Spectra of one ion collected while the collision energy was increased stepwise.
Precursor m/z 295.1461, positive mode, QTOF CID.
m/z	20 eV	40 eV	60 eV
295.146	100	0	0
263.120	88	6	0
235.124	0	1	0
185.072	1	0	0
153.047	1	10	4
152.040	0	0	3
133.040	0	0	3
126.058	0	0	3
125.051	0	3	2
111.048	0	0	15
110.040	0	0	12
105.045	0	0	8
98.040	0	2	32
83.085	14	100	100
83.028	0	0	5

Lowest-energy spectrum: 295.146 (C15H20FN2O3+) on top. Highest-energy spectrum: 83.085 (C6H11+) on top.
Ion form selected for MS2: [M+H]+
Identify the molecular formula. C15H19FN2O3
Assigned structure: C1CCCC1(C)C(=O)Nc1ccc(F)c(NC(=O)OC)c1
